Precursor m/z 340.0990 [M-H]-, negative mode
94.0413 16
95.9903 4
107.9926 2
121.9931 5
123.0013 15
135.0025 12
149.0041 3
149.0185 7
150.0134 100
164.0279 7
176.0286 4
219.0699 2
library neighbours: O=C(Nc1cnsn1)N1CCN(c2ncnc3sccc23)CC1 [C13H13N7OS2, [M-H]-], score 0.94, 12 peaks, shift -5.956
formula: C15H15N7OS
rdbe: 12
smiles: c12ccsc1ncnc2N1CCN(C(=O)Nc2ccncn2)CC1
instrument: Bruker timsTOF Pro 2
collision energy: 60 eV
ccs: 185.1
